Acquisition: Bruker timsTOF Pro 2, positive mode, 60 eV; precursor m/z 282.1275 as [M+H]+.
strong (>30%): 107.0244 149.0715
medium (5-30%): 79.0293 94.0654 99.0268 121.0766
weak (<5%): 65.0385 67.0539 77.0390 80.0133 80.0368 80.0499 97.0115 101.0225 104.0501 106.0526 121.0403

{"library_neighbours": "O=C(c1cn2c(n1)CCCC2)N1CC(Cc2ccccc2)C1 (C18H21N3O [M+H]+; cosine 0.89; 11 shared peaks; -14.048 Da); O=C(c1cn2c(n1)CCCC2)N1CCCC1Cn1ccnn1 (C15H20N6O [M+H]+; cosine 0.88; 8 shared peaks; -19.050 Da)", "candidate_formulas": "C21H15N (-0.8 ppm), C13H19N3O2S (+1.5 ppm), C12H24ClNO2S (-5.0 ppm), C13H16FN3O3 (+9.4 ppm); 20 CHNOPSFCl formulas within 10 ppm", "formula": "C13H19N3O2S", "fragments": "149.0715 C8H9N2O+; 121.0766 C7H9N2+; 107.0244 C5H3N2O+; 99.0268 C5H7S+; 79.0293 C4H3N2+", "name": "N-[(3-hydroxythiolan-3-yl)methyl]-5H,6H,7H,8H-imidazo[1,2-a]pyridine-2-carboxamide", "smiles": "O=C(NCC1(O)CCSC1)c1cn2c(n1)CCCC2"}
